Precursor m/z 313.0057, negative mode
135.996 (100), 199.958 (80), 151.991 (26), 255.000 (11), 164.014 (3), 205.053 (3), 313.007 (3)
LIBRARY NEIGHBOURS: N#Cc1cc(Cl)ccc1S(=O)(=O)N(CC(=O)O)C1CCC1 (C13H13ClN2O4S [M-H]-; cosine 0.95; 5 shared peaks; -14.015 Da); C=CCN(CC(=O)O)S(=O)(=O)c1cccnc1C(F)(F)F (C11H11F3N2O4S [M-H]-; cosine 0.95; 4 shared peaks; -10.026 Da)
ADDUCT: [M-H]-
CANDIDATE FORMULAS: C12H11ClN2O4S (+0.5 ppm), C6H14F3N2O3PS2 (-1.8 ppm), C10H13ClFO6P (+2.4 ppm), C13H4ClFN6O (+3.4 ppm), C10H16ClO5PS (-4.7 ppm); 92 CHNOPSFCl formulas within 10 ppm
FORMULA: C12H11ClN2O4S
FRAGMENTS: 255.000 C10H8ClN2O2S-; 199.958 C7H3ClNO2S-; 135.996 C7H3ClN-
NAME: 2-[N-(prop-2-en-1-yl)-4-chloro-2-cyanobenzenesulfonamido]acetic acid
SMILES: C=CCN(CC(=O)O)S(=O)(=O)c1ccc(Cl)cc1C#N
INSTRUMENT: Bruker timsTOF Pro 2
COLLISION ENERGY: 20 eV
CCS: 164.8
